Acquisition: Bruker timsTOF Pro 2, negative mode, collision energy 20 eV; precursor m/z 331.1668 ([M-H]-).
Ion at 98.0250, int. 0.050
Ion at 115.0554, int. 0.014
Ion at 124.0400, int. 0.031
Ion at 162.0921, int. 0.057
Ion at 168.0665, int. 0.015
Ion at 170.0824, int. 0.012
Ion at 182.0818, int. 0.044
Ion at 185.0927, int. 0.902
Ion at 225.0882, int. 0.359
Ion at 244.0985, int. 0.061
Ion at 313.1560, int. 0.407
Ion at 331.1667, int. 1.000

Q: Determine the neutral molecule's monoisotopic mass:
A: 332.1736
Q: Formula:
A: C18H24N2O4
Q: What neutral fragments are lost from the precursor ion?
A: H2O (water) to 313.1560
Q: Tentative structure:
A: O(C)CCN1CC(C(=O)NCC2(O)Cc3ccccc3C2)CC1=O
Q: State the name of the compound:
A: N-[(2-hydroxy-2,3-dihydro-1H-inden-2-yl)methyl]-1-(2-methoxyethyl)-5-oxopyrrolidine-3-carboxamide
